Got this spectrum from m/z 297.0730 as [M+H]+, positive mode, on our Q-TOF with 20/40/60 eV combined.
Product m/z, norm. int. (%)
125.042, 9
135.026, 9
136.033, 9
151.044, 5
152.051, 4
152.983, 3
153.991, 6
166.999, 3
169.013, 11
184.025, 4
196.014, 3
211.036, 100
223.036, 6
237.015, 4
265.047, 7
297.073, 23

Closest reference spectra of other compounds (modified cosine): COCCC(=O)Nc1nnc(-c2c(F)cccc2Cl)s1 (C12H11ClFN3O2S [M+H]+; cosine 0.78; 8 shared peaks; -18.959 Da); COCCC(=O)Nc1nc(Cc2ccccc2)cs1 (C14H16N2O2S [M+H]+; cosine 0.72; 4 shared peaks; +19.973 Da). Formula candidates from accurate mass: C13H16N2O2S2 (+1.4 ppm), C12H18ClFO3S (+2.7 ppm), C12H12F4O4 (-4.9 ppm), C11H15F3N2S2 (+9.6 ppm); 59 CHNOPSFCl formulas within 10 ppm. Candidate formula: C13H16N2O2S2. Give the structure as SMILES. COCCC(=O)Nc1nc(-c2ccc(C)s2)c(C)s1.
